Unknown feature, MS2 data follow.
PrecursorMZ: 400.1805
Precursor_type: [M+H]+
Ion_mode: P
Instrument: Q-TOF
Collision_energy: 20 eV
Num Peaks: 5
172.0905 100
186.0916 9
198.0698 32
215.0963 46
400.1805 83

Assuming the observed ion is [M+H]+, M is 400.1805 - 1.0073 = 399.1732 Da.
formula_candidates=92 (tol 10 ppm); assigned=C20H25N5O2S; error=+0.8 ppm; rdbe=11
Annotated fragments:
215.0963 C8H15N4OS+, loss of C12H11NO
198.0698 C8H12N3OS+, loss of C12H14N2O
186.0916 C12H12NO+, loss of C8H14N4OS
172.0905 C7H14N3S+, loss of C13H12N2O2
Portions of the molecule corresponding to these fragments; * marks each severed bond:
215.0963 *NC(=O)Nc1nnc(CCC(C)C)s1
198.0698 *C(=O)Nc1nnc(CCC(C)C)s1
186.0916 *C1(c2ccc(C#N)cc2)CCOCC1
172.0905 *Nc1nnc(CCC(C)C)s1
Final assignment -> 1-[4-(4-cyanophenyl)oxan-4-yl]-3-[5-(3-methylbutyl)-1,3,4-thiadiazol-2-yl]urea, C20H25N5O2S, C(=O)(Nc1nnc(CCC(C)C)s1)NC1(c2ccc(C#N)cc2)CCOCC1
